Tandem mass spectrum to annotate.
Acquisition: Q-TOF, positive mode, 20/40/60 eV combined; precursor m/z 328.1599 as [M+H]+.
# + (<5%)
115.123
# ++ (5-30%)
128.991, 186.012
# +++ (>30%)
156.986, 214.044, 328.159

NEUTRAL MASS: 327.1514
PRECURSOR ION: C16H24ClFN3O+
FRAGMENTS: 214.044 C10H10ClFNO+, 186.012 C8H6ClFNO+, 156.986 C7H3ClFO+, 128.991 C6H3ClF+
FORMULA: C16H23ClFN3O
RDBE: 6
GROUPS: amide; tertiary amine; benzene ring; piperazine; aryl fluoride; aryl chloride
NAME: 5-chloro-N-[3-(4-ethylpiperazin-1-yl)propyl]-2-fluorobenzamide
SMILES: CCN1CCN(CCCNC(=O)c2cc(Cl)ccc2F)CC1
